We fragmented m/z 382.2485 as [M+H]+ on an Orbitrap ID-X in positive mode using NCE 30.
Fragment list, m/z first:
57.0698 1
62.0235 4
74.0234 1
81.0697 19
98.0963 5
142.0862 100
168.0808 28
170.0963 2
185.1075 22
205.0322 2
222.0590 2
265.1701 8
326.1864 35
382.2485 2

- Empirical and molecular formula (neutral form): C23H31N3O2
- What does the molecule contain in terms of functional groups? secondary amine; carbamate; benzene ring; pyridine
- Write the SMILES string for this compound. CC(C)(C)OC(=O)NC1CCC(NCc2cccc(-c3ccncc3)c2)CC1
- Exam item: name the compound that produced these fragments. tert-Butyl ((1r,4r)-4-((3-(pyridin-4-yl)benzyl)amino)cyclohexyl)carbamate
